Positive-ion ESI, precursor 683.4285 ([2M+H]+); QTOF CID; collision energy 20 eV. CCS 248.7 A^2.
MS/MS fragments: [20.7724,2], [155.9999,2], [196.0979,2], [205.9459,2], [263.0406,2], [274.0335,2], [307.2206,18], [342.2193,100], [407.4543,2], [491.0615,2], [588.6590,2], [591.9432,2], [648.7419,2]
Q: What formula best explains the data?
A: C20H27N3O2
Q: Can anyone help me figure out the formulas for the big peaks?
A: 342.2193 C20H28N3O2+
